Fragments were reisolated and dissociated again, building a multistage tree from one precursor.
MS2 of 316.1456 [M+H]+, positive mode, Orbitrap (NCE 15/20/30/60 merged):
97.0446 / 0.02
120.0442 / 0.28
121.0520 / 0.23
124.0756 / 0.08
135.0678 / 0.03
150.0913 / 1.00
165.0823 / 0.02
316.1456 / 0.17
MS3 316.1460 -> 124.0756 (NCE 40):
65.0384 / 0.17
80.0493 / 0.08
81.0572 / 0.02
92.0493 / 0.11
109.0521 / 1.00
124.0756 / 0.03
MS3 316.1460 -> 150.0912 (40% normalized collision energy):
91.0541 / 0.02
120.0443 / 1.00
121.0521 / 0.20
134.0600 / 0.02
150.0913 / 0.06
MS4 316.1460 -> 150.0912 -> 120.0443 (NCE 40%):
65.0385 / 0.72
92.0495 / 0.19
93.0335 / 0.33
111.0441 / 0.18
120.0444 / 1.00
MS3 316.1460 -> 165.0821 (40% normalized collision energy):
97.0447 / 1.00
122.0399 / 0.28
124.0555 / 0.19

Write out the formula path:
C17H19FN3O2+ -(C10H9FN2O)-> C7H10NO+
C17H19FN3O2+ -(C8H7FN2O)-> C9H12NO+ -(C2H6)-> C7H6NO+
C17H19FN3O2+ -(C8H9NO2)-> C9H10FN2+
Which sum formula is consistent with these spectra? C17H18FN3O2
Compound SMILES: COc1ccccc1NC(C)C(=O)NN=Cc1ccc(F)cc1
